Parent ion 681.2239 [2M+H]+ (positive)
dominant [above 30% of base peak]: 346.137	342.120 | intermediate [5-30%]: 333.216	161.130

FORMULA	C18H17ClN4O
INSTRUMENT	Bruker timsTOF Pro 2
COLLISION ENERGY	40 eV
CCS	249.5
